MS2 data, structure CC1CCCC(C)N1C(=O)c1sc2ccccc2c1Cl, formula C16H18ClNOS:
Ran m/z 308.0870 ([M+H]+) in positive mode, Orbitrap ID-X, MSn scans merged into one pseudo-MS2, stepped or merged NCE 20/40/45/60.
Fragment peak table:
    194.9666=100 (C9H4ClOS+)
    308.0870=79 (C16H19ClNOS+)
    166.9716=63 (C8H4ClS+)
    122.9995=57
    132.0027=46 (C8H4S+)
    55.0541=16 (C4H7+)
    211.9934=7 (C9H7ClNOS+)
    92.9793=5
    72.9838=5
    88.0306=4
    134.0184=3 (C8H6S+)
    168.9874=3 (C8H6ClS+)
    81.9871=2
    62.0150=2
